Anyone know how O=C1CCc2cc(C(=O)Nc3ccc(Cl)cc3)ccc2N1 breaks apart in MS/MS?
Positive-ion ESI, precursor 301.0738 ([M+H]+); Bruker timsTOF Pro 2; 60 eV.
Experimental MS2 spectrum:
174.0538 43, 147.0943 4, 146.0582 29, 130.0653 3, 118.0654 100, 117.0574 87, 116.0519 3, 105.0465 3, 104.0497 27, 99.0004 6, 91.0547 73, 77.0374 11, 75.0239 3, 65.0379 5
CCS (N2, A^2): 174.7
